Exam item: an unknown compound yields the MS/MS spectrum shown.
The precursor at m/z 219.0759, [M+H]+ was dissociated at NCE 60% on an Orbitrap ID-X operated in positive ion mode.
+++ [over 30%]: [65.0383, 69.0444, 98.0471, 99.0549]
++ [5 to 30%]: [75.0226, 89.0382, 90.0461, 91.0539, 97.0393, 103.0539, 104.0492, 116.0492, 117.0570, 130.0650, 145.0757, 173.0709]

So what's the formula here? C11H10N2O3. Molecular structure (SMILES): Cn1ccnc1Oc1cccc(C(=O)O)c1.
